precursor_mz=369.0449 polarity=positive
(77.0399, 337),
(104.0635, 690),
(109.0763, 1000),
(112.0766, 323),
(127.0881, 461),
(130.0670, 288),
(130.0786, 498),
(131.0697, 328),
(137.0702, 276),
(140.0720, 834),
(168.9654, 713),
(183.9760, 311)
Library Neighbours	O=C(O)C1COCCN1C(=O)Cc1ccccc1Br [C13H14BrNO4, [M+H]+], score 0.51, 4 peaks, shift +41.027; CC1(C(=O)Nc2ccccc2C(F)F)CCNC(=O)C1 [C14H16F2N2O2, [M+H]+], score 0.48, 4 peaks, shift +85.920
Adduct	[M+H]+
Formula	C15H17BrN2O4
Fragments	168.9654 C7H6Br+; 140.0720 C7H10NO2+; 127.0881 C6H11N2O+; 109.0763 C6H9N2+; 77.0399 C6H5+
Smiles	C(CCC(=O)N1CCNC(=O)C1c1ccc(Br)cc1)C(=O)O
Instrument	Bruker timsTOF Pro 2
Collision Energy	60 eV
Ccs	178.8
